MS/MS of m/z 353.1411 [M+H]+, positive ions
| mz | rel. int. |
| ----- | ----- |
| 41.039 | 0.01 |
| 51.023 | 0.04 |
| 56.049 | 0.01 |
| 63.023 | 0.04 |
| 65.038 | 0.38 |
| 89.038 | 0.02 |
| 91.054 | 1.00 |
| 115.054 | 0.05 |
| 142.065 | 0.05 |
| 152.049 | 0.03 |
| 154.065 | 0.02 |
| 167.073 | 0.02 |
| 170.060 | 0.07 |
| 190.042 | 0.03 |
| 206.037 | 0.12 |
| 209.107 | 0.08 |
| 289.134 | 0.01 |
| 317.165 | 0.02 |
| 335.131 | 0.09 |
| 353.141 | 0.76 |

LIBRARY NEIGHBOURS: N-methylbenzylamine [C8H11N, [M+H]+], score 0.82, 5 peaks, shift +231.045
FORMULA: C21H21ClN2O
FRAGMENTS: 335.131 C21H20ClN2+; 209.107 C14H13N2+; 206.037 C11H9ClNO+; 91.054 C7H7+; 65.038 C5H5+
GROUPS: alcohol; tertiary amine; benzene ring; pyridine; piperidine; aryl chloride
SMILES: OC1(c2cc3ccccc3nc2Cl)CCN(Cc2ccccc2)CC1
INSTRUMENT: Orbitrap ID-X, MSn scans merged into one pseudo-MS2
COLLISION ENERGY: NCE 20/40/45/60 merged
